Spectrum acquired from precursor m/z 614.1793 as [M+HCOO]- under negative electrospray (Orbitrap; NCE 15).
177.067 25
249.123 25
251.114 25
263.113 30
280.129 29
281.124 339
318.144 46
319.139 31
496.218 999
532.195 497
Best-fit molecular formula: C25H33Cl2N5O6. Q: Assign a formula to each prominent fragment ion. 532.195 C25H31ClN5O6-; 496.218 C25H30N5O6-. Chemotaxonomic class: Peptidomimetics / Hybrid peptides. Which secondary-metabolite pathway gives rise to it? Amino acids and Peptides; Oligopeptides. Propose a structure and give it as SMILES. CCC1NC(=O)C2C(Cl)C(Cl)CN2C(=O)C(CC)NC(=O)CC(c2ccccc2)NC(=O)C(CO)NC1=O. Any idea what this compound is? actinc.
